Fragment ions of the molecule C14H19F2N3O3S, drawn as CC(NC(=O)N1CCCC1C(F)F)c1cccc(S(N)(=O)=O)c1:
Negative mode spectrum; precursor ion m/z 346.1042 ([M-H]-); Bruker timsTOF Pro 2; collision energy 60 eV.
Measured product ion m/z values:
strong (>30%): 118.066 [C8H8N-] 182.028 [C8H8NO2S-]
medium (5-30%): 79.981 [H2NO2S-] 119.050
weak (<5%): 78.972 [HNO2S-] 210.012
Collision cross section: 185.5
